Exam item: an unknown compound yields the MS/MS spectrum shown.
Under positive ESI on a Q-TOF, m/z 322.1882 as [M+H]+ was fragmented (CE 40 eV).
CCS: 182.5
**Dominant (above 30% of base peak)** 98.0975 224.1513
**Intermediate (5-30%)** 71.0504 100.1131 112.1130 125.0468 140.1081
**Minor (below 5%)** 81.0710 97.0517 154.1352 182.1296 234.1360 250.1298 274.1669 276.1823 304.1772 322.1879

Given [M+H]+, one obtains M = 322.1882 - 1.0073 = 321.1809 Da.
Accurate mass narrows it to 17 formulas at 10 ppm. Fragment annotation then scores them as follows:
C12H24FN5O4 -1.0 ppm, 11%
C15H23N5O3 +2.6 ppm, 52%
C15H31NO2S2 +4.1 ppm, 45%
C9H24N9O2P +5.8 ppm, 51%
C10H21F2N9O -8.7 ppm, 45%
C15H23N5O3 accounts for the largest share of fragment intensity and is selected (+2.6 ppm, RDBE 7).
Sub-formulas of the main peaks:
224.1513 C10H18N5O+, loss of C5H6O2
140.1081 C8H14NO+, loss of C7H10N4O2
125.0468 C4H5N4O+, loss of C11H19NO2
112.1130 C7H14N+, loss of C8H10N4O3
100.1131 C6H14N+, loss of C9H10N4O3
98.0975 C6H12N+, loss of C9H12N4O3
71.0504 C4H7O+, loss of C11H17N5O2
Parts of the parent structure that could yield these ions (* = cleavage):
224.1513 *Nc1ncn(CC(=O)N2CCCCCC2)n1
140.1081 *CC(=O)N1CCCCCC1
100.1131 *N1CCCCCC1
98.0975 *N1CCCCCC1
Conclusion: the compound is O=C(Nc1ncn(CC(=O)N2CCCCCC2)n1)C1CCCO1, formula C15H23N5O3.
